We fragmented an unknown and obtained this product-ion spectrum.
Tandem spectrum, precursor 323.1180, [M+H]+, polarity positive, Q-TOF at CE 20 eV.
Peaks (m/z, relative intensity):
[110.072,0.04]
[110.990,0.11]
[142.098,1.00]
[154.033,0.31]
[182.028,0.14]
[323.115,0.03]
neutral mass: 322.1100
precursor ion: C14H19N4O3S+
formula: C14H18N4O3S
rdbe: 8
smiles: COCCn1ccc(NC(=O)C(C)NC(=O)c2cccs2)n1
